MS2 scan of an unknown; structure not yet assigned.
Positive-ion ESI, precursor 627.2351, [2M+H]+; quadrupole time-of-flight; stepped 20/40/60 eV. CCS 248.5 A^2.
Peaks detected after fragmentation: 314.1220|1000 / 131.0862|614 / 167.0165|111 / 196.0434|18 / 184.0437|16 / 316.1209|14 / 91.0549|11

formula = C18H19NO2S
smiles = c1(C(=O)NCc2ccc3c(c2)CCC3)ccc(S(C)=O)cc1
name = N-[(2,3-dihydro-1H-inden-5-yl)methyl]-4-methanesulfinylbenzamide
